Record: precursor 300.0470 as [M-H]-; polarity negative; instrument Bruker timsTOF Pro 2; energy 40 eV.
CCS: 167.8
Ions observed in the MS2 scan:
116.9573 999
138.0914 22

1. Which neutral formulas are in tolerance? C13H16ClNO3S (+1.1 ppm), C9H6F3N7O2 (+2.6 ppm), C9H14F3N3OS2 (+4.1 ppm); 51 CHNOPSFCl formulas within 10 ppm
2. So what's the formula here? C13H16ClNO3S
3. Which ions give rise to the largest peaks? 116.9573 C4H2ClS-
4. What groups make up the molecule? carboxylic acid, amide, piperidine, thiophene, aryl chloride
5. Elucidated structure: O=C(O)CCC1CCCN(C(=O)c2sccc2Cl)C1
